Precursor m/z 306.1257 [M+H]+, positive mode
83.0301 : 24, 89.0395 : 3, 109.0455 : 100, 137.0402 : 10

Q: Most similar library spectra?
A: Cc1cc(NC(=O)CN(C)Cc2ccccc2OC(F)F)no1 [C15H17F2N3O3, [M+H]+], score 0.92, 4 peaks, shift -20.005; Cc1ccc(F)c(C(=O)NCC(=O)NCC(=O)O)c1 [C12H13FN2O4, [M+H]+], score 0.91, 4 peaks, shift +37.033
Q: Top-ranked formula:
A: C15H16FN3O3
Q: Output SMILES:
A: c1(F)cccc(C(=O)N2CCC(c3n[nH]c(=O)o3)CC2)c1C
Q: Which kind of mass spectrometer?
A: Bruker timsTOF Pro 2
Q: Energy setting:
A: 60 eV
Q: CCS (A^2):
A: 172.7
